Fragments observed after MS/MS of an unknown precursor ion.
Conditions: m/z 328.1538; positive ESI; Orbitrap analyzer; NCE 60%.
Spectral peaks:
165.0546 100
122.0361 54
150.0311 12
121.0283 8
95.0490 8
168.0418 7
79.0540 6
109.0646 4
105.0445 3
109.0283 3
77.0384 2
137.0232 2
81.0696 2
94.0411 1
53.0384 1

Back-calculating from [M+H]+, 328.1538 - 1.0073 yields a neutral mass of 327.1465 Da.
Of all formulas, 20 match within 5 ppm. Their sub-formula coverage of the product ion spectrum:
C14H22ClN5O2 +1.0 ppm, 96%
C13H22N5O3P +1.5 ppm, 97%
C19H21NO4 -1.6 ppm, 99%
C12H18FN7O3 +3.1 ppm, 97%
C13H27Cl2N3O2 -4.6 ppm, 53%
Candidate C19H21NO4 preferred (-1.6 ppm, RDBE 10); candidates such as C13H22N5O3P achieve the same coverage only with more heteroatom kinds.
Interpretation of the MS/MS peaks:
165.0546 C9H9O3+, loss of C10H13NO
150.0311 C8H6O3+, loss of C11H16NO
122.0361 C7H6O2+, loss of C12H16NO2
121.0283 C7H5O2+, loss of C12H17NO2
95.0490 C6H7O+, loss of C13H15NO3
Compound: COc1cccc(C(=O)NCC2Cc3ccccc3CO2)c1OC; Formula: C19H21NO4
Similar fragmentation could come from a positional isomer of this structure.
